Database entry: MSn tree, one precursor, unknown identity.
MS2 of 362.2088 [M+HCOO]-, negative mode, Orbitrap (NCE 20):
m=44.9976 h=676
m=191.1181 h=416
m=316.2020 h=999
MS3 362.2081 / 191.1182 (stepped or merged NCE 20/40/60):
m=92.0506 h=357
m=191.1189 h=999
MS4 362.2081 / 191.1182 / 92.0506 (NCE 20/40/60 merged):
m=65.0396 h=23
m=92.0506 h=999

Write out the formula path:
C19H28N3O4-, minus C8H13NO3 gives C11H15N2O-, minus C5H9NO gives C6H6N-
1. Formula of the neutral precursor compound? C18H27N3O2
2. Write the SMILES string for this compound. c1ccc(C(=O)NCCCC)cc1NC(=O)NC1CCCCC1
3. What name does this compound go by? N-butyl-3-{[(cyclohexylamino)carbonyl]amino}benzamide
